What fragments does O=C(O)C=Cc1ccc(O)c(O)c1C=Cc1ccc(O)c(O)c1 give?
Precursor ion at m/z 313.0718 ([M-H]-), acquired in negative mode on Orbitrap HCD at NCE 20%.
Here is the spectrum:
> 30 %: m/z 109.0290 [C6H5O2-] 313.0711 [C17H13O6-] 159.0445 [C10H7O2-] 269.0811 [C16H13O4-]
5–30 %: m/z 185.0237 [C11H5O3-]
≤ 5 %: m/z 147.0445 [C9H7O2-] 203.0343 [C11H7O4-] 254.0578
